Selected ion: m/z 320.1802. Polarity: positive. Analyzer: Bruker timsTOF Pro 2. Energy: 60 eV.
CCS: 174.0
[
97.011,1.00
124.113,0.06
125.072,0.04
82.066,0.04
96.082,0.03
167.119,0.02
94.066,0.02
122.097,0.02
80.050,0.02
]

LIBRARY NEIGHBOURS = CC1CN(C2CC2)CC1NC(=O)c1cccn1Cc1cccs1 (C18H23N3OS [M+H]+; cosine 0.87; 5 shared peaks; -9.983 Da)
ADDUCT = [M+H]+
NEUTRAL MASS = 319.1718
CANDIDATE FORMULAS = C14H23F6N (-1.7 ppm), C15H30NO2PS (-1.8 ppm), C17H25N3OS (+3.4 ppm), C13H25N3O6 (-4.4 ppm), C11H25ClF3N5 (-6.7 ppm); 23 CHNOPSFCl formulas within 10 ppm
FORMULA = C17H25N3OS
FRAGMENTS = 125.072 C6H9N2O+, 124.113 C8H14N+, 97.011 C5H5S+
RDBE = 7
SMILES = C=CCN1CCC(NC(=O)N(Cc2cccs2)C2CC2)CC1
